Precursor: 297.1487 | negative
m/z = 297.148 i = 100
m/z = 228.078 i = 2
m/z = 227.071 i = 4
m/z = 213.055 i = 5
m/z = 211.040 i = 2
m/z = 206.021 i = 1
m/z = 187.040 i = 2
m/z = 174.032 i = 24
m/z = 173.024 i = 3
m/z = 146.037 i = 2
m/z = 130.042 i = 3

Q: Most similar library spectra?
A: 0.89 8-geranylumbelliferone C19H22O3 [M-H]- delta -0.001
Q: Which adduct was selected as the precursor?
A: [M-H]-
Q: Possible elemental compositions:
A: C11H26N2O5S (-0.9 ppm), C17H24F2S (-2.4 ppm), C19H22O3 (-3.1 ppm), C10H24FN4O3P (-3.5 ppm), C13H27ClO5 (+4.3 ppm); 14 CHNOPSFCl formulas within 5 ppm
Q: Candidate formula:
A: C19H22O3
Q: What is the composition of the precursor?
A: C19H21O3-
Q: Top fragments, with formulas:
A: 227.071 C14H11O3-; 213.055 C13H9O3-; 174.032 C10H6O3-; 130.042 C9H6O-
Q: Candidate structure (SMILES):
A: CC(C)=CCCC(C)=CCc1cc2ccc(=O)oc2cc1O
Q: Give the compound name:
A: Ostruthin
Q: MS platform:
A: Orbitrap ID-X
Q: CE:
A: merged NCE 20/45/60
